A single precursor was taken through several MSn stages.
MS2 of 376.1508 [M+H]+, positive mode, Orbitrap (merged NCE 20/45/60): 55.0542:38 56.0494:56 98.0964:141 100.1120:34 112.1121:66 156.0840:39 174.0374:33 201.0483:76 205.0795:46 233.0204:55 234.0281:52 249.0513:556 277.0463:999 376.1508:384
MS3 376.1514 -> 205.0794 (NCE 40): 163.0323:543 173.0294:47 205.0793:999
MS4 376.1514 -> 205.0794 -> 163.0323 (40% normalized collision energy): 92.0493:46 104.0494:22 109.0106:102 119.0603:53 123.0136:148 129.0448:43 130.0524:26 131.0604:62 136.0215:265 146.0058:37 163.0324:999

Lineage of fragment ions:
C19H26N3OS2+ -(C8H13NOS)-> C11H13N2S+ -(C3H6)-> C8H7N2S+
1. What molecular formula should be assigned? C19H25N3OS2
2. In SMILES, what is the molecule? CC1CCN(C(=O)CSc2ncnc3sc4c(c23)CCC(C)C4)CC1
